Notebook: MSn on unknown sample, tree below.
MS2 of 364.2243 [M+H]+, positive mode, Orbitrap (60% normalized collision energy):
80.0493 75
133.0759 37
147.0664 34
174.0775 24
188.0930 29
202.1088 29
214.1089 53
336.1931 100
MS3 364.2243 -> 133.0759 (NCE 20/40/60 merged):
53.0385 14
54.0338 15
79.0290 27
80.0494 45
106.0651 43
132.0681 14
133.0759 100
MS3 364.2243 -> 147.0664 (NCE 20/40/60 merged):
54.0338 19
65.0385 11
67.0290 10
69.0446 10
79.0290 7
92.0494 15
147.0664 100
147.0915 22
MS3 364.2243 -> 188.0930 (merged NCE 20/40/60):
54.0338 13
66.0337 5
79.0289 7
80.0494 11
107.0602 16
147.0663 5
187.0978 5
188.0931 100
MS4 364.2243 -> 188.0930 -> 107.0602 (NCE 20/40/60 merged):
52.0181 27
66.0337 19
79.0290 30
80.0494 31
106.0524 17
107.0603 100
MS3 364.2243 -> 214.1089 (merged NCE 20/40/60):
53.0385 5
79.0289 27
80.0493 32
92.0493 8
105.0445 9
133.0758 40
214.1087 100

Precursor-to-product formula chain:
C20H26N7+ -(C12H17N5)-> C8H9N2+
C20H26N7+ -(C13H19N3)-> C7H7N4+
C20H26N7+ -(C11H16N2)-> C9H10N5+ -(C3H3N3)-> C6H7N2+
C20H26N7+ -(C9H14N2)-> C11H12N5+
Q: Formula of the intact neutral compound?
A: C20H25N7
Q: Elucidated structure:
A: c1cc(CN2CCCN(c3ccc4nnc(C5CCC5)n4n3)CC2)ccn1
